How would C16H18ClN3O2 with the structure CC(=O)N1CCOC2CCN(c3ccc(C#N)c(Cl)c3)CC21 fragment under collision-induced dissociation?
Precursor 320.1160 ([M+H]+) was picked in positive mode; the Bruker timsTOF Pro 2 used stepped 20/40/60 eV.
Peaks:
dominant: 320.117 [C16H19ClN3O2+]
intermediate: 114.092 [C6H12NO+],163.007 [C8H4ClN2+],165.023 [C8H6ClN2+],205.054 [C11H10ClN2+],217.054 [C12H10ClN2+],278.107 [C14H17ClN3O+]
